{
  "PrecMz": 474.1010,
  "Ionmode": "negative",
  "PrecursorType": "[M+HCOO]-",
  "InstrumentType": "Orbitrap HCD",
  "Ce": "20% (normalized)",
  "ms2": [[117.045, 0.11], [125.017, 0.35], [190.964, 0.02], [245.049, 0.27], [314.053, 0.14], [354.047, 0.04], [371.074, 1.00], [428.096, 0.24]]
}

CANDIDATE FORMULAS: C20H17ClF5N3 (-0.7 ppm), C16H18F3N7S2 (+2.5 ppm), C18H19N7O2S2 (-3.2 ppm); 124 CHNOPSFCl formulas within 5 ppm
FORMULA: C18H19N7O2S2
SMILES: S(CC(=O)NC(=O)NC)c1nnc(CSc2ccc(C)nn2)n1-c1ccccc1
